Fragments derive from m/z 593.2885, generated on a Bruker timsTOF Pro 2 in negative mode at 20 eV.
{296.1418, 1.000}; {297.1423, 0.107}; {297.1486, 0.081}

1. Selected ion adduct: [2M-H]-
2. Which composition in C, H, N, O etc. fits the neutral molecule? C17H19N3O2
3. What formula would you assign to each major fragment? 296.1418 C17H18N3O2-
